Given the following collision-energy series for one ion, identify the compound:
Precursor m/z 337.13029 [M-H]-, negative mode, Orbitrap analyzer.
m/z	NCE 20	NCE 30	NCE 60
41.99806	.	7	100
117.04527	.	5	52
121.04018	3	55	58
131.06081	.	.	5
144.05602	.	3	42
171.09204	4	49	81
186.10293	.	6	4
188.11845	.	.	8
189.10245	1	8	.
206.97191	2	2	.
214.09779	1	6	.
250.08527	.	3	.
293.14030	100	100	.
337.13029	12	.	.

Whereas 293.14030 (C17H17N4O-) is the most intense fragment under gentle conditions, 41.99806 (CNO-) prevails under harsh ones.
fragments: 293.14030 C17H17N4O-; 171.09204 C11H11N2-; 144.05602 C8H6N3-; 121.04018 C6H5N2O-; 117.04527 C7H5N2-; 41.99806 CNO-
formula: C18H18N4O3
smiles: CC(C)C(NC(=O)c1ccc(C(=O)O)cn1)c1nc2ccccc2[nH]1
